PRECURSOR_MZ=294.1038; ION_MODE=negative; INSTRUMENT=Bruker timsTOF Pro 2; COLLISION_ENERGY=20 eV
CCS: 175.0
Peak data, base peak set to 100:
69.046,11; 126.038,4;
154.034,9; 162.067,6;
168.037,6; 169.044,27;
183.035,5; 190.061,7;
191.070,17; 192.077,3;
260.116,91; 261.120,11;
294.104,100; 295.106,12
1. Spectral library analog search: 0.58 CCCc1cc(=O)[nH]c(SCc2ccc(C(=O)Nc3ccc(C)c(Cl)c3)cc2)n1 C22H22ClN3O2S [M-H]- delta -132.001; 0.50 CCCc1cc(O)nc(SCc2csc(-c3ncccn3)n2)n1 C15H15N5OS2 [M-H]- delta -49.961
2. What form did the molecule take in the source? [M-H]-
3. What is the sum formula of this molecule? C12H17N5O2S
4. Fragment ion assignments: 183.035 C6H7N4OS-, 69.046 C3H5N2-
5. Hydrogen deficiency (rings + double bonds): 7
6. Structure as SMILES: CCCc1cc(=O)n2nc(NCC(=O)NCC)sc2n1
